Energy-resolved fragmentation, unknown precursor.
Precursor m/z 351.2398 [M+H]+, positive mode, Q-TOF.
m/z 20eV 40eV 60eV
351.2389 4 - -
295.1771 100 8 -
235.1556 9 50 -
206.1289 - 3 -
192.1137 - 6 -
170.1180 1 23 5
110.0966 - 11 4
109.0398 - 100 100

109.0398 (C5H5N2O+) becomes the base peak at high energy, while 295.1771 (C14H23N4O3+) holds that role at low energy.
Assigned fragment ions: 295.1771 C14H23N4O3+; 235.1556 C12H19N4O+; 170.1180 C9H16NO2+; 110.0966 C7H12N+; 109.0398 C5H5N2O+
Which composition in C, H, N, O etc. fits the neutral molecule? C18H30N4O3
Which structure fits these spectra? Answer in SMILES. Cn1cc(C(=O)NCC2CCN(CCC(=O)OC(C)(C)C)CC2)cn1
Assigned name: tert-butyl 3-(4-{[(1-methyl-1H-pyrazol-4-yl)formamido]methyl}piperidin-1-yl)propanoate
